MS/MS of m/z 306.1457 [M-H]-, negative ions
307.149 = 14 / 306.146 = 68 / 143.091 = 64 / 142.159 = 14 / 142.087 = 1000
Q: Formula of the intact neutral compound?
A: C15H21N3O4
Q: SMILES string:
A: O=C(O)CC1CCCN(C(=O)NCc2cc(C3CC3)no2)C1
Q: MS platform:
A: Bruker timsTOF Pro 2
Q: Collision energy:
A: 20/40/60 eV combined
Q: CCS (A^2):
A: 175.2
